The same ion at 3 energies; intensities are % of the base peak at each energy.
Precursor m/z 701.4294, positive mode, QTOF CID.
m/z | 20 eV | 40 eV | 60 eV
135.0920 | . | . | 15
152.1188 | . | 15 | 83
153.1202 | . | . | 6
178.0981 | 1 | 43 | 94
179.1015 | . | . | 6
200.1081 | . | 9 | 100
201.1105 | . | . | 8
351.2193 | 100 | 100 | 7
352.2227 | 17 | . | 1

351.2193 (C21H27N4O+) is most intense at low collision energy but is overtaken by 200.1081 (C13H14NO+) at high collision energy.
Q: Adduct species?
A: [2M+H]+
Q: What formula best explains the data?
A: C21H26N4O
Q: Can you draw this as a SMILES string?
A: CC(C)(C)c1ccc2cc(C(=O)N3CCC(c4ccn[nH]4)CC3)[nH]c2c1
Q: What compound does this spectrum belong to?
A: 6-tert-butyl-2-[4-(1H-pyrazol-5-yl)piperidine-1-carbonyl]-1H-indole
